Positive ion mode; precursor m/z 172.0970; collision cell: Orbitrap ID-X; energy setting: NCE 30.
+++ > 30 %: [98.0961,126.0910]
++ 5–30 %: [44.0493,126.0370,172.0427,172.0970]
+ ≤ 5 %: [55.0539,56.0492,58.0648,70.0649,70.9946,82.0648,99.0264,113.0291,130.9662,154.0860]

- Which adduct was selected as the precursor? [M+H]+
- Formulas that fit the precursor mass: C8H13NO3 (+1.1 ppm)
- Formula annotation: C8H13NO3
